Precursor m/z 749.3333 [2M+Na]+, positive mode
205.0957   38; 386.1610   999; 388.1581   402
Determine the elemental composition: C19H26ClN3O2. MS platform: Bruker timsTOF Pro 2. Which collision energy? stepped 20/40/60 eV. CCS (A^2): 268.5.
